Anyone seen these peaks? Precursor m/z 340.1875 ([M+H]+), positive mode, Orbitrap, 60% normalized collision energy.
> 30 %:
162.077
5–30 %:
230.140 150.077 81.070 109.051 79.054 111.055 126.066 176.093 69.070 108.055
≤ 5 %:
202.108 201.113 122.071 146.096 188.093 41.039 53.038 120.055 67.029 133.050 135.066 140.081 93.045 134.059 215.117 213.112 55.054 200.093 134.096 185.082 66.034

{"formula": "C17H21N7O", "groups": "aniline nitrogen; piperidine; pyrimidine", "smiles": "Cc1cc(OCC2CCN(c3cc(C)nc4ncnn34)CC2)ncn1"}
